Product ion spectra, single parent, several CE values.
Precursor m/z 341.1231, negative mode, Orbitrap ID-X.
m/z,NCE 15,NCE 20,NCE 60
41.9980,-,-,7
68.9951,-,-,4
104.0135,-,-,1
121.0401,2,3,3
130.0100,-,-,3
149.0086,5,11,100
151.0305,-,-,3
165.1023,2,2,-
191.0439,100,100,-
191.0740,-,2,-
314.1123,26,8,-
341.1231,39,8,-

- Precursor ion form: [M-H]-
- Which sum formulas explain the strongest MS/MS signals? 314.1123 C14H15F3N3O2-, 191.0439 C7H6F3N2O-
- Which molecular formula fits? C15H17F3N4O2
- Structure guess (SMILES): c1(=O)ccc(C(F)(F)F)nn1C(C)C(=O)NC1(C#N)CCCCC1
